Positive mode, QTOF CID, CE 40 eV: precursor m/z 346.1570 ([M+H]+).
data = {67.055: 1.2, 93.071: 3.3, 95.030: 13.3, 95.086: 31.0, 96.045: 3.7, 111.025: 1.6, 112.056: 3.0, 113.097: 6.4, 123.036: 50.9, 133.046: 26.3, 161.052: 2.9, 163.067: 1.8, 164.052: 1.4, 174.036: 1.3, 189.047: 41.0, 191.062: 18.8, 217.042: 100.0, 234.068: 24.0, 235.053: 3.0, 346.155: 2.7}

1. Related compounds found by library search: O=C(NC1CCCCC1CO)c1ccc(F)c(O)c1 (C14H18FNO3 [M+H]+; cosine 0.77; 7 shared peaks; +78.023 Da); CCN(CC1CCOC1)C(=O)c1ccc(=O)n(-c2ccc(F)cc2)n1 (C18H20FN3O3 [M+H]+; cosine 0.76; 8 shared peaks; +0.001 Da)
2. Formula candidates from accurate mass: C18H20FN3O3 (+2.5 ppm), C12H25ClFN3O5 (+8.8 ppm), C23H20FNO (-9.2 ppm), C17H28ClNO2S (-9.3 ppm); 58 CHNOPSFCl formulas within 10 ppm
3. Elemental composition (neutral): C18H20FN3O3
4. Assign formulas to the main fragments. 217.042 C11H6FN2O2+; 189.047 C10H6FN2O+; 95.086 C7H11+
5. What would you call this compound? 1-(2-fluorophenyl)-N-[(2-methyloxan-2-yl)methyl]-6-oxo-1,6-dihydropyridazine-3-carboxamide
6. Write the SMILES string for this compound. CC1(CNC(=O)c2ccc(=O)n(-c3ccccc3F)n2)CCCCO1
